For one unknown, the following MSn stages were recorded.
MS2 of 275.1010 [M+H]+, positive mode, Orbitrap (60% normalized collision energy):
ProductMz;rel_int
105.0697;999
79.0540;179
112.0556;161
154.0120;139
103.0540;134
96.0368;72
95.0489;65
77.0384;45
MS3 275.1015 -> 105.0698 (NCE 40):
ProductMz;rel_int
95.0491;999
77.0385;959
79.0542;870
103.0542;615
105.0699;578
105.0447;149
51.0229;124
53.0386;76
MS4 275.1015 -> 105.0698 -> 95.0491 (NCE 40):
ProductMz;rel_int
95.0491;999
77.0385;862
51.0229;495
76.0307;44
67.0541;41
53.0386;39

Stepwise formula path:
C15H16FN2S+ -(C7H7FN2S)-> C8H9+
1. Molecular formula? C15H15FN2S
2. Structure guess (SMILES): CC(NC(=S)Nc1ccc(F)cc1)c1ccccc1
